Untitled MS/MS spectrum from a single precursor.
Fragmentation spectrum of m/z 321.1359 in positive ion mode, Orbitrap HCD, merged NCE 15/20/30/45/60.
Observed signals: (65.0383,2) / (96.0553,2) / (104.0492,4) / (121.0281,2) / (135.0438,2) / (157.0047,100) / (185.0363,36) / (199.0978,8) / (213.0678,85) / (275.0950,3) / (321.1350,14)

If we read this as [M+H]+, the neutral should be 321.1359 - 1.0073 = 320.1286 Da.
Mass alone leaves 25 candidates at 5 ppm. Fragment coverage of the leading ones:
C16H21N2O3P -1.1 ppm, 98%
C17H21ClN2O2 -1.7 ppm, 99%
C12H18F2N4O4 -3.1 ppm, 100%
Coverage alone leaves C17H21ClN2O2 and C12H18F2N4O4 tied. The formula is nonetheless C17H21ClN2O2 (-1.7 ppm, RDBE 8).
Working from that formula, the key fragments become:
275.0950 C15H16ClN2O+, loss of ethanol (C2H6O)
213.0678 C11H14ClO2+, loss of C6H8N2
185.0363 C9H10ClO2+, loss of C8H12N2
104.0492 C7H6N+, loss of C10H16ClNO2
Candidate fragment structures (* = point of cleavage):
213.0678 *Cc1cc(Cl)c(OCC)c(OCC)c1
Pretty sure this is N(Cc1cc(Cl)c(OCC)c(OCC)c1)Cc1ccccn1 - formula checks out as C17H21ClN2O2.
